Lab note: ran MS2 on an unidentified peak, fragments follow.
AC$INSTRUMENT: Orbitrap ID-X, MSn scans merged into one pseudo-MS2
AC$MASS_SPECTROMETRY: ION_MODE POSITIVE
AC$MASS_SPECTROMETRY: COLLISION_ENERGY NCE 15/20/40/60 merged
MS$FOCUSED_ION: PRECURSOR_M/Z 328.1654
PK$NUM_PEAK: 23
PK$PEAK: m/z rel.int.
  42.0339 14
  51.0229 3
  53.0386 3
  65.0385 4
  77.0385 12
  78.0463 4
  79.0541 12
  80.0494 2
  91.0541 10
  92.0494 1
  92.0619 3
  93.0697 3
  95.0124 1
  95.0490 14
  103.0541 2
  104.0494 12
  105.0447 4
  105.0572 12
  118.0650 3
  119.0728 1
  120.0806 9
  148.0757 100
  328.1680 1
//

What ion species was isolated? [M+H]+. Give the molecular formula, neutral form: C18H21N3O3. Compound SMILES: CN(C)c1ccc(C(=O)N2CCN(C(=O)c3ccco3)CC2)cc1.
